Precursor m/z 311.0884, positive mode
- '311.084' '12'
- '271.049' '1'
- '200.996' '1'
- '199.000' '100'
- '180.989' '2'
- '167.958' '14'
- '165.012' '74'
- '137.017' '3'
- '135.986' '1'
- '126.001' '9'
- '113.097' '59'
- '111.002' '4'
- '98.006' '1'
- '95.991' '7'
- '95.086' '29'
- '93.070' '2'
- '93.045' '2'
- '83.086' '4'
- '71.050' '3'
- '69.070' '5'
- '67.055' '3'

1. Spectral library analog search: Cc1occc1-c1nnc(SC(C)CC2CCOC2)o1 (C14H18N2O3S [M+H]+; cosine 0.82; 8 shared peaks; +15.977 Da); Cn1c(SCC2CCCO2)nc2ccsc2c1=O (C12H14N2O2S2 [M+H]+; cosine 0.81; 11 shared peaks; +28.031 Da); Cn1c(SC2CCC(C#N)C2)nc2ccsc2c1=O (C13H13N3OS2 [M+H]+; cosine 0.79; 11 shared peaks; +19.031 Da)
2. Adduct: [M+H]+
3. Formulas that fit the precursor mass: C12H12F2N6S (-0.3 ppm), C14H18N2O2S2 (+0.5 ppm), C9H19ClF3N2O2P (-4.4 ppm), C11H20Cl2N4S (+8.2 ppm); 68 CHNOPSFCl formulas within 10 ppm
4. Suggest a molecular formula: C14H18N2O2S2
5. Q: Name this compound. 3-methyl-2-{[1-(oxan-4-yl)ethyl]sulfanyl}-3H,4H-thieno[3,2-d]pyrimidin-4-one
6. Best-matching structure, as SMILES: CC(Sc1nc2ccsc2c(=O)n1C)C1CCOCC1
7. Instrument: Bruker timsTOF Pro 2
8. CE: 20/40/60 eV combined
9. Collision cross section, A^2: 165.7
